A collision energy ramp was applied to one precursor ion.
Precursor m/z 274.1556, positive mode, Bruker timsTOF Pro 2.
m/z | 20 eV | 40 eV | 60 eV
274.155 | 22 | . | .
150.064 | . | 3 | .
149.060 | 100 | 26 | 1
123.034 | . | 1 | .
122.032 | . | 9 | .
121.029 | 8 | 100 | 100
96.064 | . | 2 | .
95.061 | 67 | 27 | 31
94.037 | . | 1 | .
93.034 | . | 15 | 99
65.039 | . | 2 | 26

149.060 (C9H9O2+) dominates at low energy and 121.029 (C7H5O2+) at high energy.
Q: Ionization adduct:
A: [M+H]+
Q: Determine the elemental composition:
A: C15H19N3O2
Q: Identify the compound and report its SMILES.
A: CCOc1ccc(C(=O)N(C)Cc2nccn2C)cc1
